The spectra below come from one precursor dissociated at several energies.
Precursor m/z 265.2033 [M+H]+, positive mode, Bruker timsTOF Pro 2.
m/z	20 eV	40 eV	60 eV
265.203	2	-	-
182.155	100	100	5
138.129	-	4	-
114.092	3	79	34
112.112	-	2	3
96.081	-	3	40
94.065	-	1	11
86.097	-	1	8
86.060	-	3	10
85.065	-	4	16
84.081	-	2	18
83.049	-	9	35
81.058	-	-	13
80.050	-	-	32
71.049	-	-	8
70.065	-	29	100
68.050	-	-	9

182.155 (C11H20NO+) is most intense at low collision energy but is overtaken by 70.065 (C4H8N+) at high collision energy.
- Dominant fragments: 182.155 C11H20NO+, 114.092 C6H12NO+, 96.081 C6H10N+, 94.065 C6H8N+, 85.065 C5H9O+, 84.081 C5H10N+, 83.049 C5H7O+, 81.058 C5H7N+
- What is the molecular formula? C14H24N4O
- Please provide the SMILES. C1CCC(CN(Cc2nncn2C)C2CCCC2)O1
